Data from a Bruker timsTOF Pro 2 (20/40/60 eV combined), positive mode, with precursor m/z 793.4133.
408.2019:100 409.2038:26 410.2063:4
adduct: [2M+Na]+
formula: C20H27N5O3
